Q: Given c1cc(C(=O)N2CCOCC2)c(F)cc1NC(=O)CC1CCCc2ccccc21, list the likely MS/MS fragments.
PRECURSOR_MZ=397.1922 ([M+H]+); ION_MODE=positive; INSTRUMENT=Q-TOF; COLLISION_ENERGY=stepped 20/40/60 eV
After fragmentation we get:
• m/z 83.030 h 27
• m/z 91.055 h 24
• m/z 110.041 h 65
• m/z 131.086 h 182
• m/z 138.036 h 999
• m/z 310.125 h 340
• m/z 397.193 h 786
